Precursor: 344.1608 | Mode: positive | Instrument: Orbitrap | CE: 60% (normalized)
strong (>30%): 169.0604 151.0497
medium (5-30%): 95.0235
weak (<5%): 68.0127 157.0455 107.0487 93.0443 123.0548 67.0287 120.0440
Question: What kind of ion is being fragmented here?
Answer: [M+H]+
Question: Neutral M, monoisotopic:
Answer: 343.1532
Question: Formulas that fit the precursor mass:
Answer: C10H23ClFN7O3 (+0.1 ppm), C9H23FN7O4P (+0.6 ppm), C18H21N3O4 (+0.9 ppm), C11H21N9O2S (-1.1 ppm), C15H28ClF2NOS (-3.8 ppm); 26 CHNOPSFCl formulas within 5 ppm
Question: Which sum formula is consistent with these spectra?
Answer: C18H21N3O4
Question: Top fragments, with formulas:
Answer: 151.0497 C7H7N2O2+; 95.0235 C4H3N2O+
Question: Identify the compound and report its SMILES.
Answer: CCCCOC(=O)c1ccc(NC(=O)c2cc3n(n2)CCCO3)cc1
